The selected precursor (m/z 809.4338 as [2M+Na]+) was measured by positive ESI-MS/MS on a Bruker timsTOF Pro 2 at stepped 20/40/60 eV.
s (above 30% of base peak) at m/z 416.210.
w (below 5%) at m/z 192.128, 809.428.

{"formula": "C21H29F2N3O2"}
